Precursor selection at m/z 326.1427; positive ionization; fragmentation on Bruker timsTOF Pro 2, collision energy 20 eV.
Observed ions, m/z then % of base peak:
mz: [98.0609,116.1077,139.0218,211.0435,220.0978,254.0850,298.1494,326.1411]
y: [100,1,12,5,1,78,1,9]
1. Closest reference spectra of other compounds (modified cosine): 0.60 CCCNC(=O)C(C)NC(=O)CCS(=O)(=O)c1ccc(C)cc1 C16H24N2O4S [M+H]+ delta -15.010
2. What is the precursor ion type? [M+H]+
3. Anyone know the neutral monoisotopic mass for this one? 325.1348
4. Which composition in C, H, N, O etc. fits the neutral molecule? C16H23NO4S
5. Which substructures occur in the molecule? amide, sulfone, benzene ring, morpholine
6. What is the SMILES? Cc1ccc(S(=O)(=O)CCC(=O)N2CCOCC2(C)C)cc1
